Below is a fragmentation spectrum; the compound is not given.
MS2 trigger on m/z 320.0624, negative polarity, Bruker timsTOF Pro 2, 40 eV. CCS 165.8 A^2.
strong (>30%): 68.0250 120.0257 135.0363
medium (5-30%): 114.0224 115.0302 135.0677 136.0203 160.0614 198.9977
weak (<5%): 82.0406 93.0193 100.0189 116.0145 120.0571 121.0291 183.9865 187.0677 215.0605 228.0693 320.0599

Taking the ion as [M-H]-, the neutral mass is 320.0624 + 1.0073 = 321.0697 Da.
With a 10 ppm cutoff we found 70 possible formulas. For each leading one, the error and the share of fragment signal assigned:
C13H12FN5O2S +0.3 ppm, 100%
C11H14F2N3O4P +2.1 ppm, 100%
C10H13F2N5O3S -3.2 ppm, 99%
C10H10F3N5O4 +3.7 ppm, 100%
C11H17FN3O3PS -4.8 ppm, 99%
Tie-break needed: C13H12FN5O2S = C10H10F3N5O4 on fragment coverage. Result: C13H12FN5O2S (+0.3 ppm, RDBE 10).
Consistent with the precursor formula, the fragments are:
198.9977 C7H4FN2O2S-, loss of C6H7N3
135.0677 C6H7N4-, loss of C7H4FNO2S
120.0571 C6H6N3-, loss of C7H5FN2O2S
120.0257 C7H3FN-, loss of C6H8N4O2S
68.0250 C2H2N3-, loss of C11H9FN2O2S
Give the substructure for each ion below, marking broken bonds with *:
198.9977 *NS(=O)(=O)c1cccc(F)c1C#N
135.0677 *NC1CCCn2ncnc21
120.0571 *C1CCCn2ncnc21
120.0257 *c1cccc(F)c1C#N
The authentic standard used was 2-cyano-3-fluoro-N-{5H,6H,7H,8H-[1,2,4]triazolo[1,5-a]pyridin-8-yl}benzene-1-sulfonamide, C13H12FN5O2S, SMILES c1ccc(S(=O)(=O)NC2CCCn3ncnc32)c(C#N)c1F.
